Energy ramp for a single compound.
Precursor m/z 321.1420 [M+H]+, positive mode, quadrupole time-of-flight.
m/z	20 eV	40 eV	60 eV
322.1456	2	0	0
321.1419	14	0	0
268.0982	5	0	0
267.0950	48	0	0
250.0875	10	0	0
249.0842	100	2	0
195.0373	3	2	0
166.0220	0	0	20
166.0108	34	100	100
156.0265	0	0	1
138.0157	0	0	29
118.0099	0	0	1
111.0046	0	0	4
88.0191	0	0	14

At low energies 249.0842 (C13H11F2N2O+) dominates the spectrum; 166.0108 (C8H2F2NO+) does so at high energies.
1. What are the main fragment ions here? 267.0950 C13H13F2N2O2+, 249.0842 C13H11F2N2O+, 166.0220 C9H4F2O+, 166.0108 C8H2F2NO+, 138.0157 C7H2F2N+
2. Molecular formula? C17H18F2N2O2
3. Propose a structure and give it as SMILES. N#Cc1cc(F)c(C(=O)N2CCC(OC3CCC3)CC2)c(F)c1
